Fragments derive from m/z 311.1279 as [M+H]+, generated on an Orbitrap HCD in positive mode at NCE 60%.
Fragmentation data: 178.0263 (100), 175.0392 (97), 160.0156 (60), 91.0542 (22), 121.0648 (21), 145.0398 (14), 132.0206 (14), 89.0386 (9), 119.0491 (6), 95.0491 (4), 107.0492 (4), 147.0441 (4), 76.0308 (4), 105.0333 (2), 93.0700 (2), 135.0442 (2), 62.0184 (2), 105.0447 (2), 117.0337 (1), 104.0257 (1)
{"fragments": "175.0392 C10H7O3+; 160.0156 C9H4O3+; 132.0206 C8H4O2+; 121.0648 C8H9O+; 119.0491 C8H7O+; 107.0492 C7H7O+; 91.0542 C7H7+; 89.0386 C7H5+", "formula": "C19H18O4", "class": "Butyrophenones", "smiles": "O(C)c1c(C(=O)CC(OC)c2ccccc2)ccc2occc12", "name": "Ovalitenin B"}
